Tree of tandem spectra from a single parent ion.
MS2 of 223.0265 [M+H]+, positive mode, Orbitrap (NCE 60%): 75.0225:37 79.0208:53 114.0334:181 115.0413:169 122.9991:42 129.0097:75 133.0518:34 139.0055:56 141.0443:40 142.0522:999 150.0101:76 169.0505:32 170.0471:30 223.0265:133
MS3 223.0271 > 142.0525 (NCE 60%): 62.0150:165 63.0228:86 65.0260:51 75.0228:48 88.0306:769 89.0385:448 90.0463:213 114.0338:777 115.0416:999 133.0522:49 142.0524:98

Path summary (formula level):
C10H8ClN2O2+ -(CH2ClO2)-> C9H6N2+
FORMULA	C10H7ClN2O2
SMILES	c1(-n2ccc(C(=O)O)n2)cccc(Cl)c1
NAME	1-(3-chlorophenyl)-1H-pyrazole-3-carboxylic acid
